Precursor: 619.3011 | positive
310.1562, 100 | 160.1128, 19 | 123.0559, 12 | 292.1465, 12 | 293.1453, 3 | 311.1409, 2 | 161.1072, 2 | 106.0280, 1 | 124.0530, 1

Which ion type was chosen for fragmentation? [2M+H]+. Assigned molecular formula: C18H19N3O2. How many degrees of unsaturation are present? 11. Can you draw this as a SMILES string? Cc1ccc(N2CCCC(NC(=O)c3ccncc3)C2=O)cc1. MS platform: Bruker timsTOF Pro 2. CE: stepped 20/40/60 eV.
